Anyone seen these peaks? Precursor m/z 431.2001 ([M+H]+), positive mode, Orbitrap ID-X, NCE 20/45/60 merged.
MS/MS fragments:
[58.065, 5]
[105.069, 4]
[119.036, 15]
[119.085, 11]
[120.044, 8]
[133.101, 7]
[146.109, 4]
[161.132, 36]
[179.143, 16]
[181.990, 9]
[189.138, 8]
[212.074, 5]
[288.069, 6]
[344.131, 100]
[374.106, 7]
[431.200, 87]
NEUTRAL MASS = 430.1926
PRECURSOR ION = C23H31N2O4S+
FRAGMENTS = 344.131 C19H22NO3S+; 181.990 C7H4NO3S+; 161.132 C12H17+; 120.044 C7H6NO+; 119.036 C7H5NO+
NEUTRAL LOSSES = C4H9NO (morpholine) to 344.131
FORMULA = C23H30N2O4S
RDBE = 10
GROUPS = amide, aniline nitrogen, sulfonamide, benzene ring, morpholine
SMILES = Cc1cc(C(C)(C)C)cc(S(=O)(=O)Nc2ccc(C(=O)N3CCOCC3)cc2)c1C
